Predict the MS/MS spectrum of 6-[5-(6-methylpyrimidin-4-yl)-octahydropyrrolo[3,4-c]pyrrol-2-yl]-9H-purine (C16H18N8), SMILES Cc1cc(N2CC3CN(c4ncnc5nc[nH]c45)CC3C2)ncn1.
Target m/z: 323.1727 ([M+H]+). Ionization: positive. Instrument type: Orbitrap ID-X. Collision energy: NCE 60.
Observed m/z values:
strong (>30%): 95.0599 [C5H7N2+] 121.0504 [C5H5N4+] 122.0707 [C6H8N3+] 136.0864 [C7H10N3+] 148.0612 [C6H6N5+] 162.0770 [C7H8N5+] 186.0770 [C9H8N5+] 323.1725 [C16H19N8+]
medium (5-30%): 44.0493 [C2H6N+] 136.0613 [C5H6N5+] 160.0863 [C9H10N3+] 200.0926 [C10H10N5+]
